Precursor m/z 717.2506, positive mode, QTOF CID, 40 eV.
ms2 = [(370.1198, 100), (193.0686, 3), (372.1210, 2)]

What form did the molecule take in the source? [2M+Na]+
Neutral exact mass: 347.1304
Suggest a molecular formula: C17H21N3O3S
Product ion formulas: 370.1198 C17H21N3NaO3S+; 193.0686 C11H13OS+
What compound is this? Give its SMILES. C1CCC(c2cc(C(=O)N3CCOCC3c3ncon3)cs2)CC1
